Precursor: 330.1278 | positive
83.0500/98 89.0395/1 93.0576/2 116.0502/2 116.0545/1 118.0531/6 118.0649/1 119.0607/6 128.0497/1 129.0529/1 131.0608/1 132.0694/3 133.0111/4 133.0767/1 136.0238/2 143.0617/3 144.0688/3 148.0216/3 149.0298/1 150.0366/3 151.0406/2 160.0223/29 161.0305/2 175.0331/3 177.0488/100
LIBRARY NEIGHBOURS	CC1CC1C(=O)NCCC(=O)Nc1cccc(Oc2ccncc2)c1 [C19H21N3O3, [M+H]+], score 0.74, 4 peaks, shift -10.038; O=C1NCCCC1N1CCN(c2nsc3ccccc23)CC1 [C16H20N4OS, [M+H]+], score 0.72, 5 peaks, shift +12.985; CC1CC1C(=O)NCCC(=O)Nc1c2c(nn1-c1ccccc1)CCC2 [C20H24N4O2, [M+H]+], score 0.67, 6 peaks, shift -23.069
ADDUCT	[M+H]+
FORMULA	C17H19N3O2S
FRAGMENTS	177.0488 C9H9N2S+, 160.0223 C9H6NS+, 144.0688 C9H8N2+, 83.0500 C5H7O+
GROUPS	amide; benzene ring; thiazole
SMILES	c1(-c2nccs2)cccc(NC(=O)CCNC(=O)C2CC2C)c1
INSTRUMENT	Bruker timsTOF Pro 2
COLLISION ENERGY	60 eV
CCS	173.1
